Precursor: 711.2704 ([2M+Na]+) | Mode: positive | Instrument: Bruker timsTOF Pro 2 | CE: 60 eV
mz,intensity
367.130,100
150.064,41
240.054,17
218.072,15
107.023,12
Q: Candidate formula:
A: C16H17FN6O2
Q: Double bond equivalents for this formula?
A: 11
Q: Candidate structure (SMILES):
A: Cc1nc(CN(C)C(=O)Nc2cc(C)n(-c3cccc(F)c3)n2)no1
